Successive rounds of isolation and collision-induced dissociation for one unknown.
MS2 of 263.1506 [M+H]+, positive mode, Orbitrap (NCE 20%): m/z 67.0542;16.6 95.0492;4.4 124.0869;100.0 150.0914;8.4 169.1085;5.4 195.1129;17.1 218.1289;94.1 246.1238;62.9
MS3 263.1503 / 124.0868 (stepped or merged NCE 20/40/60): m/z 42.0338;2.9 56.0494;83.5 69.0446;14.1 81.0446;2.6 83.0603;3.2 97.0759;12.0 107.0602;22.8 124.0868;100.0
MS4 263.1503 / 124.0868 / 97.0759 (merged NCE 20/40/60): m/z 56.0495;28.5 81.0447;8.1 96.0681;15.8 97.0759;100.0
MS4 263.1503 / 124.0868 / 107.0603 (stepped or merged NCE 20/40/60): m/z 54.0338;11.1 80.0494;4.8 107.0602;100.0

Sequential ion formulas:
C13H19N4O2+, minus C7H9NO2 gives C6H10N3+, minus CHN gives C5H9N2+
C13H19N4O2+, minus C7H9NO2 gives C6H10N3+, minus H3N gives C6H7N2+
FORMULA: C13H18N4O2
SMILES: C1C=CCC1C(=O)NC(C)(Cn1cccn1)C(N)=O
